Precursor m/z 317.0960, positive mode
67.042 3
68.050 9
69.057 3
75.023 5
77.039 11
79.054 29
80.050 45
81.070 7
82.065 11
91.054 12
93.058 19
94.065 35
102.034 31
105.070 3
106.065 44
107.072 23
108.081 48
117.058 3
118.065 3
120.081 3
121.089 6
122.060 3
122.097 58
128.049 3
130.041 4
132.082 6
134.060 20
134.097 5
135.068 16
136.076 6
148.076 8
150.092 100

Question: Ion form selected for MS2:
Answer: [M+H-H2O]+
Question: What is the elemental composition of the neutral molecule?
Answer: C16H18N2O4S
Question: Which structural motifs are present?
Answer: carboxylic acid, nitrile, sulfonamide, benzene ring, piperidine
Question: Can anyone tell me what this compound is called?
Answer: 1-[1-(2-cyanobenzenesulfonyl)piperidin-4-yl]cyclopropane-1-carboxylic acid
Question: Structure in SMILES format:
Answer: N#Cc1ccccc1S(=O)(=O)N1CCC(C2(C(=O)O)CC2)CC1
Question: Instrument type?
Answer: Bruker timsTOF Pro 2
Question: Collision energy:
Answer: 60 eV
Question: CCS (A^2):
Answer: 164.4
